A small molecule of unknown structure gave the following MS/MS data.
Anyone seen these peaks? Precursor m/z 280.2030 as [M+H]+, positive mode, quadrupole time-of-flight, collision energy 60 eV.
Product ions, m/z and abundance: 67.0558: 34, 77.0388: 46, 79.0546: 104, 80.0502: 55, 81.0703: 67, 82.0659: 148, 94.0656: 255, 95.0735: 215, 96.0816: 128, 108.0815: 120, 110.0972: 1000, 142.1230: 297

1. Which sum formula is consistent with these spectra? C15H25N3O2
2. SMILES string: COCC1CCCN(Cc2nc(C3CCCC3)no2)C1
